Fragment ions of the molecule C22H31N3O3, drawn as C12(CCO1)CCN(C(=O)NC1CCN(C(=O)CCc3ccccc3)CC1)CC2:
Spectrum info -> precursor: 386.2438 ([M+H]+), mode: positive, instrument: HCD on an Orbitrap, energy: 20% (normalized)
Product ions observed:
above 30% of base peak: 128.107 [C7H14NO+],259.144 [C15H19N2O2+]
5-30%: 110.096 [C7H12N+],154.086 [C8H12NO2+],215.154 [C14H19N2+],288.171 [C16H22N3O2+],386.244 [C22H32N3O3+]
below 5%: 93.070 [C7H9+],98.096 [C6H12N+],127.086 [C6H11N2O+],136.076 [C8H10NO+],233.165 [C14H21N2O+],276.171 [C15H22N3O2+],356.233 [C21H30N3O2+]
